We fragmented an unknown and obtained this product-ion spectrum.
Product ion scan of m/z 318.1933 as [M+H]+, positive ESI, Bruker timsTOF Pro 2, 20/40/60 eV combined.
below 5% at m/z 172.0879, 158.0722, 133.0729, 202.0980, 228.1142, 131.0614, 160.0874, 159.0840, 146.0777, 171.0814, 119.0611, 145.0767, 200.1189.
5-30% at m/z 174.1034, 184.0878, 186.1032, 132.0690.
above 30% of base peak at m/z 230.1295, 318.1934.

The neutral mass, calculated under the [M+H]+ assumption, is 318.1933 - 1.0073 = 317.1860 Da.
Mass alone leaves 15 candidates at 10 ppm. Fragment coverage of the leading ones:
C16H23N5O2 +2.7 ppm, 97%
C11H21F2N9 -8.7 ppm, 87%
C13H24F5N3 -9.5 ppm, 56%
Fragments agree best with C16H23N5O2, which has 8 rings plus double bonds and a +2.7 ppm error.
Subformula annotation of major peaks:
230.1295 C13H16N3O+, loss of C3H8N2O
186.1032 C11H12N3+, loss of C5H12N2O2
184.0878 C11H10N3+, loss of C5H14N2O2
174.1034 C10H12N3+, loss of C6H12N2O2
132.0690 C8H8N2+, loss of C8H16N3O2
Rough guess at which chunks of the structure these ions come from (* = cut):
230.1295 *CC1CN(c2nc3ccccc3n2C)CCO1
186.1032 *CCN(C*)c1nc2ccccc2n1C
184.0878 *CCN(C*)c1nc2ccccc2n1C
132.0690 *c1nc2ccccc2n1C
Best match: CN(CC(N)=O)CC1CN(c2nc3ccccc3n2C)CCO1 [C16H23N5O2]
